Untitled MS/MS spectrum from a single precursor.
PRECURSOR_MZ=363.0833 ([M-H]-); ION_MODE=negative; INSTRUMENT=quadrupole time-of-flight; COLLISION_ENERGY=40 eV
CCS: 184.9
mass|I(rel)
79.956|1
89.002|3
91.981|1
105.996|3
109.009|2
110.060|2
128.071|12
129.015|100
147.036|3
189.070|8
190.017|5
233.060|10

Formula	C14H18F2N2O5S
Smiles	C1CC(C(=O)O)CCN1S(=O)(=O)NCCOc1ccc(F)cc1F
